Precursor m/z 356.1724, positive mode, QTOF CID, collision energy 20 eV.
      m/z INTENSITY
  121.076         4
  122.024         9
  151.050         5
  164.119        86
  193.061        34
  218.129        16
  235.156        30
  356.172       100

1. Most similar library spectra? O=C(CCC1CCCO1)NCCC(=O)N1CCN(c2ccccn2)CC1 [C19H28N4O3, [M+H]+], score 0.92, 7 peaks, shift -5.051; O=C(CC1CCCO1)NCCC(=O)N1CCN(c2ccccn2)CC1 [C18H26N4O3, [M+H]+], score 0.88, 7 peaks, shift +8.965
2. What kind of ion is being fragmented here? [M+H]+
3. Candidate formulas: C18H21N5O3 (+1.9 ppm), C12H23F2N5O5 (-4.5 ppm), C12H22N9O2P (+4.8 ppm), C17H25NO7 (+5.7 ppm); 46 CHNOPSFCl formulas within 10 ppm
4. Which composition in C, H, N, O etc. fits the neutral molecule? C18H21N5O3
5. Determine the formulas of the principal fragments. 235.156 C12H19N4O+, 218.129 C12H16N3O+, 193.061 C9H9N2O3+, 164.119 C9H14N3+, 122.024 C6H4NO2+
6. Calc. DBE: 11
7. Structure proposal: O=C(NCCC(=O)N1CCN(c2ccccn2)CC1)c1ccc(O)nc1
